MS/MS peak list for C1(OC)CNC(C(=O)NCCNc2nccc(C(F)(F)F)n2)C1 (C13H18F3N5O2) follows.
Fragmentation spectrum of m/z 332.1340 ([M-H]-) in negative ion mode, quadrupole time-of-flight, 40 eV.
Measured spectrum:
92.026, 8 <C4H2N3->
156.038, 3 <C6H4F2N3->
162.029, 100 <C5H3F3N3->
205.071, 19 <C7H8F3N4->
CCS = 185.6
